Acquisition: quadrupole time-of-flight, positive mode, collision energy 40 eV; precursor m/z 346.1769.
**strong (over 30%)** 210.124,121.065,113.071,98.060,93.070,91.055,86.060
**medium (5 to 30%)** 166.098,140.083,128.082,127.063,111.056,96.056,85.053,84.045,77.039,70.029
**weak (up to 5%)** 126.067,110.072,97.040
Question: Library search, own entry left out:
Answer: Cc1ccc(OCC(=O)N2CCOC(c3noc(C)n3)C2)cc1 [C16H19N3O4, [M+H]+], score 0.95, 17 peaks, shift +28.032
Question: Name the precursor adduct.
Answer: [M+H]+
Question: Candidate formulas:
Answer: C18H23N3O4 (+2.2 ppm), C12H25F2N3O6 (-4.4 ppm), C9H22F3N9S (+7.3 ppm), C11H28FN5O2S2 (+8.0 ppm); 47 CHNOPSFCl formulas within 10 ppm
Question: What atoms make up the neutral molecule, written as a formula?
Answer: C18H23N3O4
Question: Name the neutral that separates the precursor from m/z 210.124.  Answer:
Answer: C8H8O2
Question: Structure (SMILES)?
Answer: Cc1ccc(OCC(=O)N2CCOC(c3noc(C(C)C)n3)C2)cc1
Question: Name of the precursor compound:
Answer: 2-(4-methylphenoxy)-1-{2-[5-(propan-2-yl)-1,2,4-oxadiazol-3-yl]morpholin-4-yl}ethan-1-one
